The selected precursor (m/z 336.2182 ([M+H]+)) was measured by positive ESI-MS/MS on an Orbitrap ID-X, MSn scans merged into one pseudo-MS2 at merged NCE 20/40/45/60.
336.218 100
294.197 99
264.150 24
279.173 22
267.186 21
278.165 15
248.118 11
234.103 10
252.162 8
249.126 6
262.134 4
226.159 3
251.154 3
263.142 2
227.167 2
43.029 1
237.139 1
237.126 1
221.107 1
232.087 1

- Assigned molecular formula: C20H25N5
- Fragment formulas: 294.197 C19H24N3+; 279.173 C18H21N3+; 278.165 C18H20N3+; 267.186 C18H23N2+; 252.162 C17H20N2+; 248.118 C16H14N3+; 234.103 C15H12N3+
- Elucidated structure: CC(C)(C)c1ccnc(-c2cc(C(C)(C)C)cc(C(N)=NC#N)n2)c1
